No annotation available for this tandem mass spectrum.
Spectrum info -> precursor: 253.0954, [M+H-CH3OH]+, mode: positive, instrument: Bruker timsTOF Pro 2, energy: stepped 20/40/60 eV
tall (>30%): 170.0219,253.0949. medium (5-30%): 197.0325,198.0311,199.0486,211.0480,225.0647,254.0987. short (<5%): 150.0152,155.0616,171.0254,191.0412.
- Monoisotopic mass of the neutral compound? 284.1136
- Peak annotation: 225.0647 C11H8F3N2+; 211.0480 C10H6F3N2+; 199.0486 C9H6F3N2+; 197.0325 C9H4F3N2+; 191.0412 C10H5F2N2+; 170.0219 C8H3F3N+; 155.0616 C10H7N2+; 150.0152 C8H2F2N+
- what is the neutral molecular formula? C14H15F3N2O
- What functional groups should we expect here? methoxy; aniline nitrogen; nitrile; benzene ring; piperidine; trifluoromethyl
- SMILES: COC1CCN(c2ccc(C#N)c(C(F)(F)F)c2)CC1
- What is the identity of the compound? 4-(4-methoxypiperidin-1-yl)-2-(trifluoromethyl)benzonitrile
